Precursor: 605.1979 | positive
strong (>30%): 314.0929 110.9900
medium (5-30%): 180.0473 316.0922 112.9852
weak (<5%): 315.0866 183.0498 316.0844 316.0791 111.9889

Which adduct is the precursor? [2M+Na]+. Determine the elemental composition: C14H17N3O2S. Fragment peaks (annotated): 180.0473 C9H10NOS+, 110.9900 C5H3OS+. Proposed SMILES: CC(C)c1nc(C2CCCN2C(=O)c2ccsc2)no1. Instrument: Bruker timsTOF Pro 2. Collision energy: 60 eV. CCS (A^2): 242.6.
